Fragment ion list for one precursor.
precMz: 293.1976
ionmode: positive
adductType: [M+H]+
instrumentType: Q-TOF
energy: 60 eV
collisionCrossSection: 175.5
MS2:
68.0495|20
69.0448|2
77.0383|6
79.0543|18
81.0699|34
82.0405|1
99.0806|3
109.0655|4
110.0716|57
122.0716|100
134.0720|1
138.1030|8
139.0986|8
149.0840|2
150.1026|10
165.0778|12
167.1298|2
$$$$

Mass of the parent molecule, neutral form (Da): 292.1899. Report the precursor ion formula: C15H25N4O2+. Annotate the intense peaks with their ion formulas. 165.0778 C7H9N4O+; 150.1026 C8H12N3+; 139.0986 C6H11N4+; 122.0716 C6H8N3+; 110.0716 C5H8N3+; 81.0699 C6H9+; 79.0543 C6H7+; 68.0495 C4H6N+. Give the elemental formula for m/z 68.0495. C4H6N+. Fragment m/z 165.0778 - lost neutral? C8H16O. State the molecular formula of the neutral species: C15H24N4O2. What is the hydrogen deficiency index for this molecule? 6. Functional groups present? amide, alcohol. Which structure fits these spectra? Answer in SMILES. Cn1c(CNC(=O)C2(O)CCCCC2)nnc1C1CCC1.
